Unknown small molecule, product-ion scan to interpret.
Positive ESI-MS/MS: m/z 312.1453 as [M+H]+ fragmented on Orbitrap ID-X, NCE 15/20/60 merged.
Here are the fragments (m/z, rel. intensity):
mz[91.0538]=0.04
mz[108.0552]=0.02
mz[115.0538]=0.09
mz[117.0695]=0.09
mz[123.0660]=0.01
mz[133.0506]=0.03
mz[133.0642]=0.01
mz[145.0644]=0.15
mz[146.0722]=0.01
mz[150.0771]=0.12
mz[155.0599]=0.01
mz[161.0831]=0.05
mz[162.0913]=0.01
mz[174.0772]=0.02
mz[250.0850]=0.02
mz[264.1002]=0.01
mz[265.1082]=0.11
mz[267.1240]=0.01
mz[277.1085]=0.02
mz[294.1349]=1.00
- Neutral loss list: H2O (water) to 294.1349
- Best-fit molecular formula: C16H17N5O2
- Structure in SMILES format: n1cnc(NCC(O)c2ccc3c(c2)CCO3)c2ncn(C)c12
